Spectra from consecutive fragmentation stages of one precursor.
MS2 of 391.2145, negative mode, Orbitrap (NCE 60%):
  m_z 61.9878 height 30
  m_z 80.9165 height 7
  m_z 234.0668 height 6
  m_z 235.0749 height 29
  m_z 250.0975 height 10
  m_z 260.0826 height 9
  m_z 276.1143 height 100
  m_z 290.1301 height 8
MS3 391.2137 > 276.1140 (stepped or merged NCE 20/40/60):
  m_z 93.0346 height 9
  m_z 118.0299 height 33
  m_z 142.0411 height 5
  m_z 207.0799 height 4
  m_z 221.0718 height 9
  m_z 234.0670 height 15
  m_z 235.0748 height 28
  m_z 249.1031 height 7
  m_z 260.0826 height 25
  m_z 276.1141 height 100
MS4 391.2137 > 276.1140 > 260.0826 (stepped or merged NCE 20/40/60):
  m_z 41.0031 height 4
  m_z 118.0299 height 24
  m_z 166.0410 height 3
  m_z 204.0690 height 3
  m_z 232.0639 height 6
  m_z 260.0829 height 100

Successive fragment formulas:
C23H27N4O2- -(C6H13NO)-> C17H14N3O- -(CH4)-> C16H10N3O-
Q: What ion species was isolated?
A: [M-H]-
Q: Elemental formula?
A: C23H28N4O2
Q: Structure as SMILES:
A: CCC(CN1CCOCC1)Nc1nc(-c2ccc(OC)cc2)nc2ccccc12
Q: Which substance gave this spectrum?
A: 2-(4-METHOXYPHENYL)-N-[1-(MORPHOLIN-4-YL)BUTAN-2-YL]QUINAZOLIN-4-AMINE
